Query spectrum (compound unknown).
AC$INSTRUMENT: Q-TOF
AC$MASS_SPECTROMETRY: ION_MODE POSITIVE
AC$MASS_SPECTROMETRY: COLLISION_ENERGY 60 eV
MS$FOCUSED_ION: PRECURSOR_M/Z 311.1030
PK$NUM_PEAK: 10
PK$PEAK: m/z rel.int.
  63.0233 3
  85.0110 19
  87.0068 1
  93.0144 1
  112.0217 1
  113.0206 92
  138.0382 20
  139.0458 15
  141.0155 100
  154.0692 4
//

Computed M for [M+H]+: 311.1030 - 1.0073 = 310.0957
At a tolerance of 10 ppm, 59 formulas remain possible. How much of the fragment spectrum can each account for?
C10H14N8O2S -1.0 ppm, 100%
C15H16F2N2OS +1.9 ppm, 100%
C9H18N4O6S +3.3 ppm, 100%
C12H14F4N2O3 +5.4 ppm, 100%
Both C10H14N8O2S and C15H16F2N2OS rationalize the MS/MS pattern to the same extent, and the correct formula is C15H16F2N2OS (+1.9 ppm, RDBE 8).
Annotated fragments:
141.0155 C7H3F2O+, loss of C8H14N2S
113.0206 C6H3F2+, loss of C9H14N2OS
Substructure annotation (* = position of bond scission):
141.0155 *C(=O)c1ccc(F)cc1F
113.0206 *c1ccc(F)cc1F
Solution: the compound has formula C15H16F2N2OS and SMILES CC(C)c1nc(CCNC(=O)c2ccc(F)cc2F)cs1.
